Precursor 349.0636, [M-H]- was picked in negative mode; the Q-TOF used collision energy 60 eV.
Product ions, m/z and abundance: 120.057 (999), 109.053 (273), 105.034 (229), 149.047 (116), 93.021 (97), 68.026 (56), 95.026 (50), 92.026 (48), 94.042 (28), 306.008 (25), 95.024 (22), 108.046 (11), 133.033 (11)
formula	C16H16Cl2N4O
smiles	O=C(NC1(c2nnc[nH]2)CCC1)C1CC1c1ccc(Cl)c(Cl)c1
name	2-(3,4-dichlorophenyl)-N-[1-(4H-1,2,4-triazol-3-yl)cyclobutyl]cyclopropane-1-carboxamide
